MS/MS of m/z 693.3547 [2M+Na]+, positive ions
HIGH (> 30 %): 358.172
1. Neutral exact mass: 335.1821
2. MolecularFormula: C15H24F3N3O2
3. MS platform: Bruker timsTOF Pro 2
4. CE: 40 eV
5. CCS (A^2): 245.8
